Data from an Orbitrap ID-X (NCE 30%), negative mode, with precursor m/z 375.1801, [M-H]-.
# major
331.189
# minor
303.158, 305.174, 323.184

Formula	C21H28O6
Fragments	331.189 C20H27O4-; 305.174 C18H25O4-; 303.158 C18H23O4-
Neutral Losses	CO2 (carbon dioxide) to 331.189
Class	Organoheterocyclic compounds / Naphthopyrans
Smiles	CC12CCC3C(C)(C)C(O)CCC3(C)C1Cc1c(oc(C(=O)O)cc1=O)O2
